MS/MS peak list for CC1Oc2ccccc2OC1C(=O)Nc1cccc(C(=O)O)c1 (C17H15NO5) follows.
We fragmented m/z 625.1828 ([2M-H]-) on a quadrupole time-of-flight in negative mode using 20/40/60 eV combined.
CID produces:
312.0887 / 1.00; 121.0298 / 0.11; 108.0221 / 0.08; 162.0568 / 0.08; 149.0250 / 0.07; 268.0984 / 0.07; 109.0299 / 0.03; 160.0762 / 0.02; 136.0409 / 0.02; 149.0612 / 0.02; 204.0665 / 0.02
CCS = 248.0
